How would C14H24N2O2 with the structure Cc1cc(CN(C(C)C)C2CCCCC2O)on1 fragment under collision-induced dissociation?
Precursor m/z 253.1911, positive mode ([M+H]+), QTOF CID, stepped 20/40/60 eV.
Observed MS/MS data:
strong (>30%): 96.045 [C5H6NO+] 155.119 [C8H15N2O+] 193.134 [C11H17N2O+] 235.181 [C14H23N2O+] 253.192 [C14H25N2O2+]
medium (5-30%): 79.055 [C6H7+] 81.071 [C6H9+] 110.097 [C7H12N+] 113.072 [C5H9N2O+] 128.108 [C7H14NO+] 211.145 [C11H19N2O2+]
weak (<5%): 72.082 [C4H10N+] 77.040 84.045 [C4H6NO+] 125.072 [C6H9N2O+] 170.155 [C10H20NO+]
Ion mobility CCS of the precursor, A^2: 158.7
